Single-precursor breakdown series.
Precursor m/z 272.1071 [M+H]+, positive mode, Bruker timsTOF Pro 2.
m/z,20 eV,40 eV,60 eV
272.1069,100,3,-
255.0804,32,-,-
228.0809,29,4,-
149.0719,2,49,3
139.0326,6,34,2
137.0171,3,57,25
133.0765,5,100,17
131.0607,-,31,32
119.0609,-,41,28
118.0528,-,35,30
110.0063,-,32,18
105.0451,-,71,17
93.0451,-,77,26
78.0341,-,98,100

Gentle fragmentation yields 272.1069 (C11H18N3O3S+) as the main ion, while stronger fragmentation makes 78.0341 (C5H4N+) the main ion.
FRAGMENTS: 255.0804 C11H15N2O3S+; 228.0809 C9H14N3O2S+; 149.0719 C8H9N2O+; 139.0326 C6H7N2S+; 137.0171 C6H5N2S+; 133.0765 C8H9N2+; 131.0607 C8H7N2+; 119.0609 C7H7N2+
FORMULA: C11H17N3O3S
SMILES: CC1CN(c2ncccc2S(N)(=O)=O)CCCO1
